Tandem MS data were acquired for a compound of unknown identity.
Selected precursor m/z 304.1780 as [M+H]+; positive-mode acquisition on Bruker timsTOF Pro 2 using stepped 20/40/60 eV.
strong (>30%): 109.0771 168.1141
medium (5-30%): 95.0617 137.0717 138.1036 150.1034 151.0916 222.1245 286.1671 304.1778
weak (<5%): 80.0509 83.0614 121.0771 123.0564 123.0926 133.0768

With [M+H]+ as the ion type, we get M = 304.1780 - 1.0073 = 303.1707.
With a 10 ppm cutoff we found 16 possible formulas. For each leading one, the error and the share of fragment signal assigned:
C12H22FN5O3 +0.2 ppm, 92%
C15H21N5O2 +4.0 ppm, 97%
C10H22ClN9 +6.8 ppm, 93%
C10H19F2N9 -8.0 ppm, 91%
m/z 286.1671 fits C15H21N5O2 (as C15H20N5O+) and rules out C10H22ClN9.
The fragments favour C15H21N5O2 (+4.0 ppm; RDBE 8).
Major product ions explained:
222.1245 C11H16N3O2+, loss of C4H6N2
168.1141 C8H14N3O+, loss of C7H8N2O
150.1034 C8H12N3+, loss of C7H10N2O2
137.0717 C7H9N2O+, loss of C8H13N3O
109.0771 C6H9N2+, loss of C9H13N3O2
Which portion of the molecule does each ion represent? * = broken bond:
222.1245 *C1OCCC1NC(=O)Cc1c(C)n[nH]c1C
168.1141 *NC1CCOC1c1cnn(C)c1
137.0717 *C(=O)Cc1c(C)n[nH]c1C
109.0771 *Cc1c(C)n[nH]c1C
Solution: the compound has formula C15H21N5O2 and SMILES Cc1n[nH]c(C)c1CC(=O)NC1CCOC1c1cnn(C)c1.
